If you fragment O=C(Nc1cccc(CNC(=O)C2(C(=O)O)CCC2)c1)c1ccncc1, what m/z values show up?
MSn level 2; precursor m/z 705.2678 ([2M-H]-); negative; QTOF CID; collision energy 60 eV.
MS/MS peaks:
226.0985:4 229.0982:15 280.1085:7 308.1402:100
Collision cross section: 247.3
